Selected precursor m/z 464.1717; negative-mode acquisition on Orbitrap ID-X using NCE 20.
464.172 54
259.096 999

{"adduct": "[M-H]-", "neutral_mass": "465.1788", "candidate_formulas": "C26H27NO7 (+0.5 ppm), C17H37FNO6PS2 (+1.3 ppm), C15H30ClF2N5O7 (-2.6 ppm), C16H25F6N5O4 (-4.5 ppm); 109 CHNOPSFCl formulas within 5 ppm", "formula": "C26H27NO7", "precursor_ion": "C26H26NO7-", "fragments": "259.096 C15H15O4-", "smiles": "c1(C)cc(=O)oc2c3c(cc(OCC(=O)NC(Cc4ccccc4)C(=O)O)c12)OC(C)(C)CC3"}
